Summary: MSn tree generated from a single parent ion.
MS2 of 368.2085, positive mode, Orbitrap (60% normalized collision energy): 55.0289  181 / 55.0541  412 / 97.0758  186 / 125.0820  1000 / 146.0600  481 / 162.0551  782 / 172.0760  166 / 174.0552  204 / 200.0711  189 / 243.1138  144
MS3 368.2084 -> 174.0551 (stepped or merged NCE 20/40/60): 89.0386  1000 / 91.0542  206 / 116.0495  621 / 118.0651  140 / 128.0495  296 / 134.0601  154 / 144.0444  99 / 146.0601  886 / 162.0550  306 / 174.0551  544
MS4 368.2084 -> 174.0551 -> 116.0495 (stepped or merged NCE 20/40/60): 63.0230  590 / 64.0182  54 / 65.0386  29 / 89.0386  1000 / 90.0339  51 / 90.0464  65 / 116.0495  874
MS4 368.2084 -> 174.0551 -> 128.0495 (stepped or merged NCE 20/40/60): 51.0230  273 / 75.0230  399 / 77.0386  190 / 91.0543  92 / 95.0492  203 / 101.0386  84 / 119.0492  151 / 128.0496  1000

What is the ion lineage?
C20H26N5O2+ -(C10H18N4)-> C10H8NO2+ -(C2H2O2)-> C8H6N+
C20H26N5O2+ -(C10H18N4)-> C10H8NO2+ -(CH2O2)-> C9H6N+
1. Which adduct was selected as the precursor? [M+H]+
2. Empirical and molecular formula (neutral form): C20H25N5O2
3. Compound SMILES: O=c1ccc2cc(OCCCCc3nnnn3C3CCCCC3)ccc2[nH]1
4. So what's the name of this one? 3,4-Dehydro Cilostazol
